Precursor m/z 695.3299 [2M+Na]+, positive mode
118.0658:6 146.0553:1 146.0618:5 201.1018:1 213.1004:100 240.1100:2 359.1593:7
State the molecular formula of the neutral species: C18H20N6O
2D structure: CN(C)C(=O)Cc1ccccc1NCc1nnnn1-c1ccccc1
Which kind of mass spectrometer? Bruker timsTOF Pro 2
Collision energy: 60 eV
CCS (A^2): 259.6
